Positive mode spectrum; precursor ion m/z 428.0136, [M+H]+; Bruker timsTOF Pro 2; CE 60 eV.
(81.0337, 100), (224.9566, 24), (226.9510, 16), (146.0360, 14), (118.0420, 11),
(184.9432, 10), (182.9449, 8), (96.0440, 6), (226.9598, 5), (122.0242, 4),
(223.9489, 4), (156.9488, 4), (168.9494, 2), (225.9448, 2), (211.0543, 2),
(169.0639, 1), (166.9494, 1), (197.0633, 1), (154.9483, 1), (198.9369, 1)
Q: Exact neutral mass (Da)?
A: 427.0055
Q: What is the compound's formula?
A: C20H14BrNO5
Q: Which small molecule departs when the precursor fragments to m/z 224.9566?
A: C11H9NO3
Q: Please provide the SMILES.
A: O=C(c1cc(=O)c2cc(Br)ccc2o1)N(Cc1ccco1)Cc1ccco1
